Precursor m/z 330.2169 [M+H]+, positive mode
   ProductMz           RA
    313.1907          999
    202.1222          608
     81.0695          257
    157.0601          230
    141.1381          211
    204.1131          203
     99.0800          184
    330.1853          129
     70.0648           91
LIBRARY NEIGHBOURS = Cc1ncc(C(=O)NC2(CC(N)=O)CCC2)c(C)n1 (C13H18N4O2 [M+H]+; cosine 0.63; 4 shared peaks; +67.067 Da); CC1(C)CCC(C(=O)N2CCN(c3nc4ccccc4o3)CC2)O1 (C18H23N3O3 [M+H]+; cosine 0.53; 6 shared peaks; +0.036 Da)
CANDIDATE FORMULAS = C19H27N3O2 (-2.1 ppm), C12H24FN9O (+2.5 ppm), C11H29ClFN7O (-3.0 ppm), C12H27N9S (-4.2 ppm); 10 CHNOPSFCl formulas within 5 ppm
FORMULA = C19H27N3O2
INSTRUMENT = Orbitrap ID-X
COLLISION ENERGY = 30% (normalized)
